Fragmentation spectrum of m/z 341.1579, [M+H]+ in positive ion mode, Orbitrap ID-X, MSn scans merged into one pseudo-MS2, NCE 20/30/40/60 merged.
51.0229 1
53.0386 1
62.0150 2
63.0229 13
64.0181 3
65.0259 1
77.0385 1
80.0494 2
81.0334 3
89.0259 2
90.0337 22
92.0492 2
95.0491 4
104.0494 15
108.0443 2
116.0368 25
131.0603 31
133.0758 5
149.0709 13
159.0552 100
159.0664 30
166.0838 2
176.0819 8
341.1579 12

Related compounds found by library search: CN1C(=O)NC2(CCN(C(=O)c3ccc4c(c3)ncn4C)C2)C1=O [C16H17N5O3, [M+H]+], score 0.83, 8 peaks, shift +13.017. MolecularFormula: C16H19F3N4O. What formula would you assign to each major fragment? 176.0819 C9H10N3O+, 159.0552 C9H7N2O+, 131.0603 C8H7N2+, 116.0368 C7H4N2+, 63.0229 C5H3+. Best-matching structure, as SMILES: Cn1cnc2cc(C(=O)NC3CCN(CC(F)(F)F)CC3)ccc21.
